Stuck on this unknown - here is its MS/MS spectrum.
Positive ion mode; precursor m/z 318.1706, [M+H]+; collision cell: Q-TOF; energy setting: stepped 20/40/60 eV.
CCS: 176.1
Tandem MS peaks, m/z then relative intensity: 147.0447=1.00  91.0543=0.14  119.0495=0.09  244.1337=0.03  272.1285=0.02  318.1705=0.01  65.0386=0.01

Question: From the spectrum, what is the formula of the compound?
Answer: C18H23NO4
Question: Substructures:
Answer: ester; amide; benzene ring
Question: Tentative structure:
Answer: CCOC(=O)C1(NC(=O)c2ccc3c(c2)CCO3)CCCCC1
